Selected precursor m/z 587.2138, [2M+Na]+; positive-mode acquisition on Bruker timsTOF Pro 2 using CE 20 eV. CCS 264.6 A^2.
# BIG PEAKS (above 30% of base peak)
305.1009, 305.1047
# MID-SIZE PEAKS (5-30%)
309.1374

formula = C15H14N4O2
